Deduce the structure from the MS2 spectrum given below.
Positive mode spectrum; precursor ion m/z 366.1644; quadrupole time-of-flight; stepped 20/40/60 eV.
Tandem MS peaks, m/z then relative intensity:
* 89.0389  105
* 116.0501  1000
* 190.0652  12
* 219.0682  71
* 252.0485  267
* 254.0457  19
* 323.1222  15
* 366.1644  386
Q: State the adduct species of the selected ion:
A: [M+H]+
Q: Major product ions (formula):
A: 252.0485 C15H10NOS+, 116.0501 C8H6N+, 89.0389 C7H5+
Q: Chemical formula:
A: C21H23N3OS
Q: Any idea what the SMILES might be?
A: CCN1CCN(C(=O)c2ccccc2SCc2ccc(C#N)cc2)CC1
Q: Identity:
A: 4-({[2-(4-ethylpiperazine-1-carbonyl)phenyl]sulfanyl}methyl)benzonitrile
